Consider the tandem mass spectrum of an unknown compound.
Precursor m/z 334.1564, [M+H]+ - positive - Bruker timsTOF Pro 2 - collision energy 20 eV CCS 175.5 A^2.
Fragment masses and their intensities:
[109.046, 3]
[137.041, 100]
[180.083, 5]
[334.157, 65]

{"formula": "C17H20FN3O3", "smiles": "Cc1c(F)cccc1C(=O)N1CCOC(c2nnc(C(C)C)o2)C1"}
